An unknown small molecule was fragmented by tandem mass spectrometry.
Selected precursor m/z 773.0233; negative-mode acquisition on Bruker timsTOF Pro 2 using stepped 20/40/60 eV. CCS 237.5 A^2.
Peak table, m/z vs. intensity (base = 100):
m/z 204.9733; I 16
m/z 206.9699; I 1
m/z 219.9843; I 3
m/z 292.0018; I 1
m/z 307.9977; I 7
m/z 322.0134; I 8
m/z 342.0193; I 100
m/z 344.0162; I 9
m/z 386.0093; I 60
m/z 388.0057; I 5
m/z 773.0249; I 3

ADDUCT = [2M-H]-
NEUTRAL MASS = 387.0155
PRECURSOR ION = C26H25Cl2F6N2O10S2-
FRAGMENTS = 219.9843 C7H7ClNO3S-; 204.9733 C7H6ClO3S-
FORMULA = C13H13ClF3NO5S
RDBE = 6
GROUPS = carboxylic acid, methoxy, sulfonamide, benzene ring, pyrrolidine, trifluoromethyl, aryl chloride
SMILES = COc1ccc(S(=O)(=O)N2CCC(C(=O)O)(C(F)(F)F)C2)cc1Cl
